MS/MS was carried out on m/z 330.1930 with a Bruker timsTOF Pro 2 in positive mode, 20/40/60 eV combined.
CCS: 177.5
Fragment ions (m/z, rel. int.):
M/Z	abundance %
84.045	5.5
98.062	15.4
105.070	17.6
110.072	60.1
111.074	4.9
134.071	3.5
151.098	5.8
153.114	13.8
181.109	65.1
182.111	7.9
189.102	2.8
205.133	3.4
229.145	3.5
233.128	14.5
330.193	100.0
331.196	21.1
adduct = [M+H]+
neutral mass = 329.1852
formula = C17H23N5O2
precursor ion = C17H24N5O2+
fragments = 181.109 C8H13N4O+, 110.072 C5H8N3+, 105.070 C8H9+
smiles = Cc1n[nH]c(C2CN(CC(=O)NCCc3ccccc3)CCO2)n1
name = 2-[2-(3-methyl-1H-1,2,4-triazol-5-yl)morpholin-4-yl]-N-(2-phenylethyl)acetamide
